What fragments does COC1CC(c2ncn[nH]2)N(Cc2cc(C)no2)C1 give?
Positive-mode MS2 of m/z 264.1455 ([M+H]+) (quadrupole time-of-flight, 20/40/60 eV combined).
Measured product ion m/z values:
80.051:4[C5H6N+] 86.061:4[C4H8NO+] 96.046:29[C5H6NO+] 120.058:5[C6H6N3+] 135.093:4[C8H11N2+] 149.083:4[C7H9N4+] 163.088:25[C9H11N2O+] 169.100:4[C8H13N2O2+] 181.109:32[C8H13N4O+] 195.114:100[C10H15N2O2+] 232.120:7[C11H14N5O+] 264.146:30[C12H18N5O2+]
